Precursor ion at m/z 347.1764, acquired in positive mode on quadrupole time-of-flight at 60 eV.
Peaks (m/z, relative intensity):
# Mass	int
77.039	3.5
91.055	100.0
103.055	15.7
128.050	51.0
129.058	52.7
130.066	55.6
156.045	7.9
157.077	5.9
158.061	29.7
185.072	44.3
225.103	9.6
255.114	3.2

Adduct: [M+H]+
Formula: C22H22N2O2
Groups: amide; benzene ring; pyridine; pyrrolidine
Smiles: C(OCc1ccccc1)C1CCN(C(=O)c2cncc3ccccc23)C1
